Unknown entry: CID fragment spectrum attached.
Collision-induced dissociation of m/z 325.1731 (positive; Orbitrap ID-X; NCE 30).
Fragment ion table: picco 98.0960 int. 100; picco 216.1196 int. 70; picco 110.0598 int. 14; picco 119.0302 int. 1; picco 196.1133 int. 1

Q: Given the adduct [M+H]+, what is the neutral mass? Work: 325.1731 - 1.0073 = 324.1658 Da.
Elemental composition C17H22F2N2O2 (+2.7 ppm, RDBE 7), picked from 15 formulas within 5 ppm.
How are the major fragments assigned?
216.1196 C11H16F2NO+, loss of C6H7NO
110.0598 C6H8NO+, loss of C11H15F2NO
98.0960 C6H12N+, loss of C11H11F2NO2
Rough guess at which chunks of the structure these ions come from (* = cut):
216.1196 *CC1CCN(C(=O)C2CC(F)(F)C2)CC1
110.0598 *Oc1ccncc1C
98.0960 *CC1CCN(*)CC1
Final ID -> Cc1cnccc1OCC1CCN(C(=O)C2CC(F)(F)C2)CC1 | C17H22F2N2O2
